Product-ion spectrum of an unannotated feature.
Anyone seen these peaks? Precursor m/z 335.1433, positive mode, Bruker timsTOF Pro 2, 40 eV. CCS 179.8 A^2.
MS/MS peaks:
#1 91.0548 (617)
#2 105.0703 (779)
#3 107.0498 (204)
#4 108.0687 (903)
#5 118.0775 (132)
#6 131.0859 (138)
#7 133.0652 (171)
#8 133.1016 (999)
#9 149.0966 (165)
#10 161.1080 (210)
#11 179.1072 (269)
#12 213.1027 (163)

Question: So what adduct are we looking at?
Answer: [M+H]+
Question: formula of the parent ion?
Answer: C17H23N2O3S+
Question: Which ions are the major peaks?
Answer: 133.1016 C10H13+, 108.0687 C6H8N2+, 91.0548 C7H7+
Question: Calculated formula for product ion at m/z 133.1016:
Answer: C10H13+
Question: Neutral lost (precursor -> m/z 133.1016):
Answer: C7H10N2O3S
Question: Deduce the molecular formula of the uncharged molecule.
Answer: C17H22N2O3S
Question: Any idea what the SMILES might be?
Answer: COc1ccc(C(C)(C)C)cc1S(=O)(=O)Nc1ncccc1C
